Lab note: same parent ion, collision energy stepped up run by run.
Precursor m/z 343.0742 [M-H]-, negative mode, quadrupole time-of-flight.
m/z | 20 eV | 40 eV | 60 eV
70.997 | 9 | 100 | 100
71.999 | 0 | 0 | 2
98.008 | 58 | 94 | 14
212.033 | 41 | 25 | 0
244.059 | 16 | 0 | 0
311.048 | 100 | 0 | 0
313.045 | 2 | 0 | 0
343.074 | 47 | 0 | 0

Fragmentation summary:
311.048 C14H10F3N2OS-; 244.059 C11H9F3NO2-; 212.033 C10H5F3NO-
What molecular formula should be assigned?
C15H15F3N2O2S
Compound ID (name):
N-{2-methoxy-1-[3-(trifluoromethyl)phenyl]ethyl}-4-methyl-1,3-thiazole-5-carboxamide
Predicted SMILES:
COCC(NC(=O)c1scnc1C)c1cccc(C(F)(F)F)c1
